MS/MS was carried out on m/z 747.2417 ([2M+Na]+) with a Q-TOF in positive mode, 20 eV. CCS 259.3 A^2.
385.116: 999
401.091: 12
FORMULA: C21H18N2O4
